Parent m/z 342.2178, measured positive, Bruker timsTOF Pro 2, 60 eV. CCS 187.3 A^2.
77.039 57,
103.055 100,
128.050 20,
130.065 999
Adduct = [M+H]+
Neutral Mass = 341.2103
Formula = C20H27N3O2
Smiles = c1c[nH]c2cccc(CN3CCC(CC4OCCC4C(N)=O)CC3)c12
